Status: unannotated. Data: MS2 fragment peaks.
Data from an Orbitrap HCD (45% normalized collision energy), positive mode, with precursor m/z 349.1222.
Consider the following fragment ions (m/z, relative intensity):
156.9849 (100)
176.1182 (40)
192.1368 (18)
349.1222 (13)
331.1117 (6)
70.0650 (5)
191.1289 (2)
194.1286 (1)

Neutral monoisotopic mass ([M+H]+): 349.1222 - 1.0073 = 348.1149 Da
How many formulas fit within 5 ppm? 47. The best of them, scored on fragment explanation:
C10H20N8O2S2 -0.4 ppm, 100%
C16H18FN4O2P -0.6 ppm, 100%
C17H18ClFN4O -1.1 ppm, 100%
C12H15F3N6O3 -2.4 ppm, 100%
The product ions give C17H18ClFN4O and C10H20N8O2S2 the same support; formula: C17H18ClFN4O (-1.1 ppm, RDBE 10).
Interpretation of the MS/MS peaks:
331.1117 C17H17ClFN4+, loss of water (H2O)
192.1368 C10H16N4+, loss of C7H3ClFO
176.1182 C10H14N3+, loss of C7H5ClFNO
156.9849 C7H3ClFO+, loss of C10H16N4
70.0650 C4H8N+, loss of C13H11ClFN3O; pyrrolinium (proline/pyrrolidine immonium)
Compound: Cc1cc(CNC(=O)c2ccc(F)cc2Cl)nc(N2CCCC2)n1; Formula: C17H18ClFN4O
